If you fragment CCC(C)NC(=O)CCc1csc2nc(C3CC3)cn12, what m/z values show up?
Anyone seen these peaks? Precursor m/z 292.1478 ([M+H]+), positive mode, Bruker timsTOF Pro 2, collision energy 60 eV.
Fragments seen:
80.050	309	C5H6N+
81.058	258	C5H7N+
139.033	270	C6H7N2S+
150.032	226
163.033	392	C8H7N2S+
177.048	398	C9H9N2S+
178.056	471	C9H10N2S+
191.064	999	C10H11N2S+
